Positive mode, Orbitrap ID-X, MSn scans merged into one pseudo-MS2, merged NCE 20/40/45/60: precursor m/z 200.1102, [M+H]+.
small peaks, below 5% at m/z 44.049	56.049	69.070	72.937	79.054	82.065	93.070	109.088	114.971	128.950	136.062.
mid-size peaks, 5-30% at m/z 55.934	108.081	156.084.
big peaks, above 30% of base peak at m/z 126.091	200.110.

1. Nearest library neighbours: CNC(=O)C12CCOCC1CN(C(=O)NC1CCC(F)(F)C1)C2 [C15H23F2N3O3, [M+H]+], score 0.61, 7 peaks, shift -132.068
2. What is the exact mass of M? 199.1031
3. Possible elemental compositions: C10H17NOS (-0.8 ppm), C7H15F2NO3 (+4.6 ppm)
4. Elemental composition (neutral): C10H17NOS
5. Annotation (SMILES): C1N2CCC(CC2)C12CSC(C)O2
6. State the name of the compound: Cevimeline
